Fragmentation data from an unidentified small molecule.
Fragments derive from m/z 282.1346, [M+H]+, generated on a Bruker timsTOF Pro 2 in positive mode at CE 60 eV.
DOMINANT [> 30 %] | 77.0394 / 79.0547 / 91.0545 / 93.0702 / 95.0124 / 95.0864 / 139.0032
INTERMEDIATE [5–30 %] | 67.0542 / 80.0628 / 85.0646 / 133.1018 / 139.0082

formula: C14H19NO5
smiles: COC1(C)CC(NC(=O)c2ccc(C(=O)O)o2)C1(C)C
